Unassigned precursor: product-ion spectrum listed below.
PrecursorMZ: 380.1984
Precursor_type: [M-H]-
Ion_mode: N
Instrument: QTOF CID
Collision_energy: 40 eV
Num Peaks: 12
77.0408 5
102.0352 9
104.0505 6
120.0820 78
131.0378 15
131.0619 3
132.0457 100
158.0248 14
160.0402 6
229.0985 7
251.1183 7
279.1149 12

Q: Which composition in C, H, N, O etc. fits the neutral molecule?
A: C22H27N3O3
Q: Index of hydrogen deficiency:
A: 11
Q: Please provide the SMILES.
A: C1CCC(CO)N1C(=O)c1ccccc1NCC(=O)Nc1cccc(C)c1C
